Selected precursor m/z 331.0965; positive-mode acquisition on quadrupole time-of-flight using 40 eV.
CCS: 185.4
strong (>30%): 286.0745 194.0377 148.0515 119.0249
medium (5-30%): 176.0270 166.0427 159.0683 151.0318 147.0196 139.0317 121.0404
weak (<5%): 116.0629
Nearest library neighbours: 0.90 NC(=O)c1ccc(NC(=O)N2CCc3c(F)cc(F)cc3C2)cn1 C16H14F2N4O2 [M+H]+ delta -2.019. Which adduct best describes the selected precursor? [M+H]+. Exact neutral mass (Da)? 330.0884. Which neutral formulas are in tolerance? C16H15ClN4O2 (+2.6 ppm), C14H16F6S (+4.6 ppm), C14H19FN2O2S2 (+6.1 ppm), C13H21ClF2O3S (+7.3 ppm); 83 CHNOPSFCl formulas within 10 ppm. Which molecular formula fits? C16H15ClN4O2. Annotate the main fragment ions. 286.0745 C15H13ClN3O+; 194.0377 C10H9ClNO+; 176.0270 C10H7ClN+; 166.0427 C9H9ClN+; 151.0318 C9H8Cl+; 147.0196 C7H3N2O2+; 139.0317 C8H8Cl+; 119.0249 C6H3N2O+. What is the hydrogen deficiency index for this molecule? 11. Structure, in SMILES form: NC(=O)c1ccc(NC(=O)N2CCc3cc(Cl)ccc3C2)cn1. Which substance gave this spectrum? N-(6-carbamoylpyridin-3-yl)-6-chloro-1,2,3,4-tetrahydroisoquinoline-2-carboxamide.
